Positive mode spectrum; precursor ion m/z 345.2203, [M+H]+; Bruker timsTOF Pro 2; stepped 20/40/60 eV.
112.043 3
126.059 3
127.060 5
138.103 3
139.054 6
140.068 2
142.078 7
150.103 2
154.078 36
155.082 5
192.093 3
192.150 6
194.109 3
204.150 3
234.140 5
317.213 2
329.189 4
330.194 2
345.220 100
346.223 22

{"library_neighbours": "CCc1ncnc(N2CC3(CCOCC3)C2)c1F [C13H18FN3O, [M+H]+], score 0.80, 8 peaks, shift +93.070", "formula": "C18H25FN6", "fragments": "329.189 C17H22FN6+, 234.140 C13H17FN3+, 192.150 C11H18N3+, 154.078 C7H9FN3+, 142.078 C6H9FN3+, 126.059 C6H7FN2+, 112.043 C5H5FN2+", "smiles": "CCc1ncnc(N2CC(c3nc(C(C)C)n[nH]3)C(C3CC3)C2)c1F"}
